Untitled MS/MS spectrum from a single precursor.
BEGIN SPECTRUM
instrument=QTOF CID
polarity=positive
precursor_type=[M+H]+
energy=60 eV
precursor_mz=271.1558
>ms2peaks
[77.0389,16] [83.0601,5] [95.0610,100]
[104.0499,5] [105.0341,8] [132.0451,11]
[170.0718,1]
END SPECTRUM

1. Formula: C15H18N4O
2. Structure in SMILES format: Cn1ccnc1CNc1ccccc1C(=O)NC1CC1
